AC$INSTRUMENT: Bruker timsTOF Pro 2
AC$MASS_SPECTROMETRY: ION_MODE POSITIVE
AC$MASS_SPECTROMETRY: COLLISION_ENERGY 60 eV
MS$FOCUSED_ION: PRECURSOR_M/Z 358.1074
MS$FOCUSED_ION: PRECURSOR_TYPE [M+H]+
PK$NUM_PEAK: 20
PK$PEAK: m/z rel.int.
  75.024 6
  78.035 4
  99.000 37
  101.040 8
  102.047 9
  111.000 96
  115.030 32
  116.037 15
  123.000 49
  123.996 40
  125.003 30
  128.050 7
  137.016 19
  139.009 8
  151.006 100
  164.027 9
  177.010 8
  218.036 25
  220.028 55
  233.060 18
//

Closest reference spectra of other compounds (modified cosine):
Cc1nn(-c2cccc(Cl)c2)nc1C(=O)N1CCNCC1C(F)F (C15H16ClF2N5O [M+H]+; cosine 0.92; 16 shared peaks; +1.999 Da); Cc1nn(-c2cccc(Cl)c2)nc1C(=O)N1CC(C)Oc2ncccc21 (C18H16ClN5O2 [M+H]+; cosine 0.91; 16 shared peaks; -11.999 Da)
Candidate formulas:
C17H16ClN5O2 (+2.4 ppm), C9H17ClF5N5O2 (+2.9 ppm), C12H17Cl2N9 (+4.8 ppm), C22H16ClN3 (-8.8 ppm); 99 CHNOPSFCl formulas within 10 ppm
Which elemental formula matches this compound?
C17H16ClN5O2
Assigned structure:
COc1cccnc1N(C)C(=O)c1nn(-c2cccc(Cl)c2)nc1C
